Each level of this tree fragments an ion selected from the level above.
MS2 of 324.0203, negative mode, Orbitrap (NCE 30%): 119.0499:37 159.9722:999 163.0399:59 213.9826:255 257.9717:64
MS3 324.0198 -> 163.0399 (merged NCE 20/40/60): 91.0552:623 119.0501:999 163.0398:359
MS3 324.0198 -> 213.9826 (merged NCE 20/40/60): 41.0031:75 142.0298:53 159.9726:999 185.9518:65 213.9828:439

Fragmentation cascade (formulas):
C15H12Cl2NO3- -(C6H5Cl2N)-> C9H7O3-
C15H12Cl2NO3- -(C6H6O2)-> C9H6Cl2NO-
Question: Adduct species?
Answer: [M-H]-
Question: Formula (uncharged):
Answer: C15H13Cl2NO3
Question: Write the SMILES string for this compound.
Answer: O=C(O)C1C2C=CC(C2)C1C(=O)Nc1ccc(Cl)c(Cl)c1
